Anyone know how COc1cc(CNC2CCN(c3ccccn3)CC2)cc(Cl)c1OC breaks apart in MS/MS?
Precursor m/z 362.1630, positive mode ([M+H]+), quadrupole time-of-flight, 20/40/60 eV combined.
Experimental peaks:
m/z 77.040 (5)
m/z 120.021 (4)
m/z 141.011 (6)
m/z 161.108 (4)
m/z 185.037 (100)
m/z 362.163 (10)
